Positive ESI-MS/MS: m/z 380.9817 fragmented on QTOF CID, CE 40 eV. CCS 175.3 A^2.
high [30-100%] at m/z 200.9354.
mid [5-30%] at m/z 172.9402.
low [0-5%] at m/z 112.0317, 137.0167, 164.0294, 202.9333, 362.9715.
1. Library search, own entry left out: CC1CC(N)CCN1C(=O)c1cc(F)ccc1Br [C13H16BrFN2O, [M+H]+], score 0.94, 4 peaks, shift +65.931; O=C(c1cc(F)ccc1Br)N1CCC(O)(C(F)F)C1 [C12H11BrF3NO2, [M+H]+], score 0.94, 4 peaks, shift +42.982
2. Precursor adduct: [M+H]+
3. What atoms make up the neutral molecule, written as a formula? C14H10BrFN4OS
4. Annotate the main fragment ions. 362.9715 C14H9BrFN4S+, 200.9354 C7H3BrFO+, 172.9402 C6H3BrF+
5. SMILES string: Cn1cc(-c2csc(NC(=O)c3cc(F)ccc3Br)n2)cn1
